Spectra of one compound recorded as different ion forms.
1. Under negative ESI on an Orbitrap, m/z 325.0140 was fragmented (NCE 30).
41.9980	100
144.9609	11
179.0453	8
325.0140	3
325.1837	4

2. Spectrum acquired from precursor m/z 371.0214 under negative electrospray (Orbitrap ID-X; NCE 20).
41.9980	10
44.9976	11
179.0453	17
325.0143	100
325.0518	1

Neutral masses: 326.0213 from 325.0140 as [M-H]-, 326.0232 from 371.0214 as [M+HCOO]-.
{"formula": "C14H12Cl2N2O3", "fragments": "from the [M+HCOO]- precursor, 325.0143 C14H11Cl2N2O3-; 179.0453 C8H7N2O3-; 41.9980 CNO-", "smiles": "O=C(NCCNC(=O)c1ccc(Cl)cc1Cl)c1ccco1"}
